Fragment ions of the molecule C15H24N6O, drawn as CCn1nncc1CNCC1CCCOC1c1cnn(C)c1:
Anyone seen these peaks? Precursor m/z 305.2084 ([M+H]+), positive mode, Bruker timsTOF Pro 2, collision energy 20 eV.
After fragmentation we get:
MZ: 95.061, 98.071, 110.072, 111.092, 139.098, 165.103, 167.119, 305.209
int: 3, 4, 2, 4, 100, 7, 49, 4
ion: C5H7N2+, C4H8N3+, C5H8N3+, C6H11N2+, C6H11N4+, C9H13N2O+, C9H15N2O+, C15H25N6O+
CCS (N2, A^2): 170.0
